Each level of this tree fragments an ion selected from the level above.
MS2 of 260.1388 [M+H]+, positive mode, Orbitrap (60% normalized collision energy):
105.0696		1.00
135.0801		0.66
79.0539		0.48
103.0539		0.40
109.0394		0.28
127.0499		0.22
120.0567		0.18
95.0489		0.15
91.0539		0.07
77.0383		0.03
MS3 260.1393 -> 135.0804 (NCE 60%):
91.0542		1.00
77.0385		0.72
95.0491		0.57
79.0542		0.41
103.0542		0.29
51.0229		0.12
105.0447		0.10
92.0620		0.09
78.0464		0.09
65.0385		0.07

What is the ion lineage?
C14H18N3O2+ -(C5H7N3O)-> C9H11O+
What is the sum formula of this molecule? C14H17N3O2. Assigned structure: COc1ccc(C(C)NC(=O)c2ccn(C)n2)cc1.
